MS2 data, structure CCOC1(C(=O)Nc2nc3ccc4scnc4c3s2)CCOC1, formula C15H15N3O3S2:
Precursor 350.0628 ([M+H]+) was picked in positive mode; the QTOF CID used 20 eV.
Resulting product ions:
mz 115.076 abund 2;
mz 208.001 abund 6;
mz 233.979 abund 100;
mz 235.977 abund 3;
mz 276.027 abund 6;
mz 304.021 abund 11;
mz 350.064 abund 37
